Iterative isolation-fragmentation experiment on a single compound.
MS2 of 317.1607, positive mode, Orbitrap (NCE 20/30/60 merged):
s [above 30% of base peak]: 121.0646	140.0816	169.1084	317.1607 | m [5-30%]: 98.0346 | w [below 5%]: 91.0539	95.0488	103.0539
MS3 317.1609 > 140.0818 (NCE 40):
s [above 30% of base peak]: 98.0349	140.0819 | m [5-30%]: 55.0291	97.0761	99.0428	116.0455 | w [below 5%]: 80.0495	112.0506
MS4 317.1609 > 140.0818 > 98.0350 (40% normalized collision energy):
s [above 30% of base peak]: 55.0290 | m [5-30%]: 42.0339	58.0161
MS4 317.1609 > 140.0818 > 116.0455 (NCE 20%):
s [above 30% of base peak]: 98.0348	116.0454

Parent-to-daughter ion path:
C16H21N4O3+ -(C10H11NO2)-> C6H10N3O+ -(C3H6)-> C3H4N3O+
{"adduct": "[M+H]+", "formula": "C16H20N4O3", "smiles": "Cc1ccc(CC(=O)N2CCCC(c3n[nH]c(=O)[nH]3)C2)cc1O"}
